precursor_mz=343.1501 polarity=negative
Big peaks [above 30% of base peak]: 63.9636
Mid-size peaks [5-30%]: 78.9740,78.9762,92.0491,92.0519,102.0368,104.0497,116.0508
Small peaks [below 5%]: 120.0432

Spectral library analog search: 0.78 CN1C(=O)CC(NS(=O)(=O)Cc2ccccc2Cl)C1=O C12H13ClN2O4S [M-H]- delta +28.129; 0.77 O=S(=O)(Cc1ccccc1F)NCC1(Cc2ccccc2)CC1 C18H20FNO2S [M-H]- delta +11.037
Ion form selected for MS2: [M-H]-
Assigned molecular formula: C16H25FN2O3S
Top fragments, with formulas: 78.9740 HNO2S-, 63.9636 O2S-
Substructure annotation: alcohol; tertiary amine; sulfonamide; benzene ring; piperidine; aryl fluoride
Library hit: 1-(2-fluorophenyl)-N-[2-hydroxy-3-(4-methylpiperidin-1-yl)propyl]methanesulfonamide
Deduced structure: C(C(O)CNS(=O)(=O)Cc1ccccc1F)N1CCC(C)CC1
Instrument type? Bruker timsTOF Pro 2
Energy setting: 60 eV
CCS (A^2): 185.1
